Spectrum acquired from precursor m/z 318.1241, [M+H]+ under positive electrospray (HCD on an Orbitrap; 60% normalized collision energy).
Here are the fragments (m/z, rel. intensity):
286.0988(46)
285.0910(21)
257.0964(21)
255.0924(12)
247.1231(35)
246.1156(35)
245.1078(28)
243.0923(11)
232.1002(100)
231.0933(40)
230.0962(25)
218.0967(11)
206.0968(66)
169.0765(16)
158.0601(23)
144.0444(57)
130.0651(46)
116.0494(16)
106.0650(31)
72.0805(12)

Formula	C19H15N3O2
Class	N-alkylindoles
Smiles	n1(C)cc(C2=C(c3cccc(N)c3)C(=O)NC2=O)c2ccccc21
Name	CP21R7
